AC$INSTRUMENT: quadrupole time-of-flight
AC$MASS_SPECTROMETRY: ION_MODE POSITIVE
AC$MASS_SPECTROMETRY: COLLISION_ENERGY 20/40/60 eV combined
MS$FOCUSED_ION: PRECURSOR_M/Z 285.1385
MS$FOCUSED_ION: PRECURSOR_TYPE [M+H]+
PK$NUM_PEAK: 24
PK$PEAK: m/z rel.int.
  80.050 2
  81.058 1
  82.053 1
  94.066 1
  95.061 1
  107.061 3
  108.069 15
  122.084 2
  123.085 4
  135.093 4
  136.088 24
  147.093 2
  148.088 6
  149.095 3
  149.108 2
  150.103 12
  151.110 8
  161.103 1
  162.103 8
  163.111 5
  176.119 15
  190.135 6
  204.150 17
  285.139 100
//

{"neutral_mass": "284.1307", "formula": "C12H20N4O2S", "precursor_ion": "C12H21N4O2S+", "smiles": "Cc1cc(N2CCC(CS(N)(=O)=O)CC2)nc(C)n1", "name": "[1-(2,6-dimethylpyrimidin-4-yl)piperidin-4-yl]methanesulfonamide"}
